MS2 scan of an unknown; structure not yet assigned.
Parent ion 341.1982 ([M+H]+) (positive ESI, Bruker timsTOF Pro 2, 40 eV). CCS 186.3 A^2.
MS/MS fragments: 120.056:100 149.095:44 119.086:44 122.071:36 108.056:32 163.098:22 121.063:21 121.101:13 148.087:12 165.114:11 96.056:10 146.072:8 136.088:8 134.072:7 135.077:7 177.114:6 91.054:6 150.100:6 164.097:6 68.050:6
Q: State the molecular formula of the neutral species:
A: C19H24N4O2
Q: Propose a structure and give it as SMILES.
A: n1ccnc(N2CCN(C(=O)COc3c(C)cc(C)cc3C)CC2)c1
